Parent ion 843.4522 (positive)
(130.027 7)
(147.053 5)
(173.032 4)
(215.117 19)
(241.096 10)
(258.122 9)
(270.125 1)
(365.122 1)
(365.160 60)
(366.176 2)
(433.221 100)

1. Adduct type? [2M+Na]+
2. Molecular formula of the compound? C23H30N4O3
3. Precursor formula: C46H60N8NaO6+
4. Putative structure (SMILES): c1(OC2CCCC2)ncccc1CNC(=O)NCC(=O)Nc1c(C)cc(C)cc1C
5. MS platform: Bruker timsTOF Pro 2
6. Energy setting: 60 eV
7. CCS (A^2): 286.8
